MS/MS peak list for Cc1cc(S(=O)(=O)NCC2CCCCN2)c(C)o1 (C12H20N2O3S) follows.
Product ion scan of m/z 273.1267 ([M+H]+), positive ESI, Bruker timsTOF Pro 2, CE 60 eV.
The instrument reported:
{"peak_list": [[67.0542, 0.07, "C5H7+"], [70.0662, 0.07, "C4H8N+"], [77.0391, 0.09, "C6H5+"], [79.0547, 0.16, "C6H7+"], [81.0703, 0.09, "C6H9+"], [84.0812, 1.00, "C5H10N+"], [98.0971, 0.21, "C6H12N+"], [111.0441, 0.13]]}
CCS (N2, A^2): 164.6
